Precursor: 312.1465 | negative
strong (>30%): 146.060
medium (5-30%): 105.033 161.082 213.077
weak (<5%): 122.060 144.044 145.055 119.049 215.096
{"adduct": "[M-H]-", "neutral_mass": "313.1539", "candidate_formulas": "C16H19N5O2 (-0.3 ppm), C14H24N3O3P (-5.6 ppm), C10H24ClN5O4 (+6.7 ppm), C9H24N5O5P (+7.3 ppm); 25 CHNOPSFCl formulas within 10 ppm", "formula": "C16H19N5O2", "fragments": "213.077 C11H9N4O-, 161.082 C8H9N4-, 122.060 C7H8NO-, 105.033 C7H5O-", "smiles": "Cc1nn(C)c2ncc(NC(=O)C3CC(=O)N(C4CC4)C3)cc12", "instrument": "Bruker timsTOF Pro 2", "collision_energy": "60 eV", "ccs": "193.8"}
